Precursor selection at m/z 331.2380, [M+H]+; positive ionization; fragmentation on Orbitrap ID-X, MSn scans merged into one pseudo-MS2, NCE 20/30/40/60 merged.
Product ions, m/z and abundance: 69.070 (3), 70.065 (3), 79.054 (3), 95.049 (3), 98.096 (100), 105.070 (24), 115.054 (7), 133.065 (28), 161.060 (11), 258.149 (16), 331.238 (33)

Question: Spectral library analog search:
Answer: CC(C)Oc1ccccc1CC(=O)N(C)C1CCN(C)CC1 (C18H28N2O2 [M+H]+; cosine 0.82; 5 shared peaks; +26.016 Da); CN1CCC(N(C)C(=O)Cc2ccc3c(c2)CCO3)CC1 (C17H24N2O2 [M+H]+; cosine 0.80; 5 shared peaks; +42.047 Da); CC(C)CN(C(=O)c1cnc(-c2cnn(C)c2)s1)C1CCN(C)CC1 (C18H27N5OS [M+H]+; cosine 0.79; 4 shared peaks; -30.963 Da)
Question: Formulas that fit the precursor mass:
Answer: C20H30N2O2 (0.0 ppm), C13H30N8S (-2.1 ppm), C15H31ClN6 (+2.6 ppm), C13H27FN8O (+4.7 ppm); 7 CHNOPSFCl formulas within 5 ppm
Question: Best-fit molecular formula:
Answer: C20H30N2O2
Question: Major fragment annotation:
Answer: 258.149 C16H20NO2+; 161.060 C10H9O2+; 133.065 C9H9O+; 105.070 C8H9+; 98.096 C6H12N+
Question: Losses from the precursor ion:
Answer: C4H11N (diethylamine) to 258.149
Question: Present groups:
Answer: amide; phenol; tertiary amine; benzene ring; piperidine
Question: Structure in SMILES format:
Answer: CCN(CC)CC1CCN(C(=O)C2CC2c2cccc(O)c2)CC1
